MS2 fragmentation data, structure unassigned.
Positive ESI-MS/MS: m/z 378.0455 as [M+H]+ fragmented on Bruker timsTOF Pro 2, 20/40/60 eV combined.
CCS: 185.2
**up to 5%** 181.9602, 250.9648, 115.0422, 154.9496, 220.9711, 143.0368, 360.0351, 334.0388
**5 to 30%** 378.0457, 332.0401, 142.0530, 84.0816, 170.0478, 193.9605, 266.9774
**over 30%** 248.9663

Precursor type [M+H]+; M(neutral) = 378.0455 - 1.0073 = 377.0382 Da.
Allowing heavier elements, C16H16BrN3O3 fits at +1.9 ppm (RDBE 10).
Observed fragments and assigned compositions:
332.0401 C15H15BrN3O+, loss of formic acid (or H2O + CO) (CH2O2)
248.9663 C10H6BrN2O+, loss of C6H11NO2
170.0478 C10H6N2O+, loss of C6H11BrNO2
142.0530 C9H6N2+, loss of C7H11BrNO3
84.0816 C5H10N+, loss of C11H7BrN2O3; tetrahydropyridinium (piperidine type)
Proposed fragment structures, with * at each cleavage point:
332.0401 *C1CCCCN1C(=O)c1cn(-c2ccc(Br)cc2)cn1
248.9663 *C(=O)c1cn(-c2ccc(Br)cc2)cn1
170.0478 *C(=O)c1cn(-c2ccc(*)cc2)cn1
142.0530 *c1ccc(-n2cnc(*)c2)cc1
Our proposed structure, O=C(O)C1CCCCN1C(=O)c1cn(-c2ccc(Br)cc2)cn1, matches the formula C16H16BrN3O3.
